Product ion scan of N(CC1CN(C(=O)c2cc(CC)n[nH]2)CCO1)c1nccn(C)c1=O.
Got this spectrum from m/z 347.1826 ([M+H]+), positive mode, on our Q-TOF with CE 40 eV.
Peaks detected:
# Strong (over 30%)
123.056 [C6H7N2O+] 164.083 [C8H10N3O+] 182.093 [C8H12N3O2+] 225.136 [C10H17N4O2+]
# Medium (5 to 30%)
100.076 [C5H10NO+] 138.067 [C6H8N3O+] 166.098 [C8H12N3O+] 167.086
Ion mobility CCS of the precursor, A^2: 183.5
